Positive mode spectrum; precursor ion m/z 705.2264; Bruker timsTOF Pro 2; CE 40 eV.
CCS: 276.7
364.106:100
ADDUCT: [2M+Na]+
FORMULA: C18H16FN3O3
RDBE: 12
